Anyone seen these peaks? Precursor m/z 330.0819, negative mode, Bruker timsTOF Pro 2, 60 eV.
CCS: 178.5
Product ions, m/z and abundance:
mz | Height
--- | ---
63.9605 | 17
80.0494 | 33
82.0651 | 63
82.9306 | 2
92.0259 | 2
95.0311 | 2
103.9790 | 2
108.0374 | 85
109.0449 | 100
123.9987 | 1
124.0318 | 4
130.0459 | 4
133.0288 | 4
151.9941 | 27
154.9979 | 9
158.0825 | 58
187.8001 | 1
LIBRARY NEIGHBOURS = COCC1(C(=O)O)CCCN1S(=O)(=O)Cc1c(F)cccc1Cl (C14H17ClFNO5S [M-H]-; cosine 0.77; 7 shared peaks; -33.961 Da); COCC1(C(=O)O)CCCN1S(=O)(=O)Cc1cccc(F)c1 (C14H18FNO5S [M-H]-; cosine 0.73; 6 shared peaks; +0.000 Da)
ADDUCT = [M-H]-
FORMULA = C14H18FNO5S
SMILES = COCC1(C(=O)O)CCCN1S(=O)(=O)Cc1ccccc1F
